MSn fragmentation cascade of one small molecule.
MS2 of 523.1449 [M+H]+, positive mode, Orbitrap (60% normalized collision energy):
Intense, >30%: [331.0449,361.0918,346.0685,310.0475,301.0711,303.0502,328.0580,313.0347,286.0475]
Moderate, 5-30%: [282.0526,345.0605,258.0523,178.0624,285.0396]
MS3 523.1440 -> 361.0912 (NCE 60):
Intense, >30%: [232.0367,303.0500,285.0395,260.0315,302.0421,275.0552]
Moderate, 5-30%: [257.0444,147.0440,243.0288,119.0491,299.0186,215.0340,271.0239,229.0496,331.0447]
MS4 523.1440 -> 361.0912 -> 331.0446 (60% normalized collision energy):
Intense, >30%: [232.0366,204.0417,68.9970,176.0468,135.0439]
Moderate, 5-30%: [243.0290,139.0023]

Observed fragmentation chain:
C24H27O13+ -(C6H10O5)-> C18H17O8+ -(C2H6)-> C16H11O8+
{"formula": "C24H26O13", "np_class": "Shikimates and Phenylpropanoids; Isoflavonoids; Isoflavones", "smiles": "c1(O)c(OC)c(OC2OC(CO)C(O)C(O)C2O)cc2occ(-c3cc(O)c(OC)c(OC)c3)c(=O)c12", "name": "Iridin", "main_genus": "Iris"}
